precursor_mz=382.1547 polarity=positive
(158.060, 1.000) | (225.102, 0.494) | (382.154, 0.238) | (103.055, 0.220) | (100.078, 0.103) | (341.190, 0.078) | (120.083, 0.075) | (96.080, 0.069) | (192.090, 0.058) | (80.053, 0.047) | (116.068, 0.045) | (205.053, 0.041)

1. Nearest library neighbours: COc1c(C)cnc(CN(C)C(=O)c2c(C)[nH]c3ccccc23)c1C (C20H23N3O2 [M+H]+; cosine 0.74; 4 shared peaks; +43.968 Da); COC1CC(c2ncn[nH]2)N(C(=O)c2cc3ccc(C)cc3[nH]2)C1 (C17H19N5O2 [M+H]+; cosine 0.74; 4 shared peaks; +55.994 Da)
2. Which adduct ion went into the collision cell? [M+Na]+
3. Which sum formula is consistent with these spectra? C19H22FN3O3
4. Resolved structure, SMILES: O=C(C1CC(F)CN1Cc1ncc(-c2ccccc2)o1)N1CCOCC1
5. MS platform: Bruker timsTOF Pro 2
6. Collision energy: 40 eV
7. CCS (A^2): 195.5
